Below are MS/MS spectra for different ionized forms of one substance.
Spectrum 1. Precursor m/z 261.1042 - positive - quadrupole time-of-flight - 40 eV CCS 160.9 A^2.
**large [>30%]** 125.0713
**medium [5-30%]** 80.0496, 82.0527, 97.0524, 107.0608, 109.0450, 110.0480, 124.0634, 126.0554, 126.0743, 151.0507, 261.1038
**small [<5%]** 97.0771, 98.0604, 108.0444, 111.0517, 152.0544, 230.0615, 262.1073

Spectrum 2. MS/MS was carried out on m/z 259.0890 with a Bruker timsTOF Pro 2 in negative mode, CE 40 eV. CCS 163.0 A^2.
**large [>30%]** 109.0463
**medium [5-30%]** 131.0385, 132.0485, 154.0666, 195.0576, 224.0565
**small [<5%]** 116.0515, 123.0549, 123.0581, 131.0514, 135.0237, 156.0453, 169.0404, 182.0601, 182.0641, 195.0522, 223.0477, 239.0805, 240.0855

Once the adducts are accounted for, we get 260.0969 from 261.1042 as [M+H]+, 260.0963 from 259.0890 as [M-H]-.
FORMULA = C14H13FN2O2
FRAGMENTS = from the [M+H]+ precursor, 125.0713 C6H9N2O+, 124.0634 C6H8N2O+, 110.0480 C5H6N2O+, 109.0450 C7H6F+, 107.0608 C6H7N2+
SMILES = Cn1cc(NC(=O)Cc2ccccc2F)ccc1=O
NAME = 2-(2-fluorophenyl)-N-(1-methyl-6-oxo-1,6-dihydropyridin-3-yl)acetamide
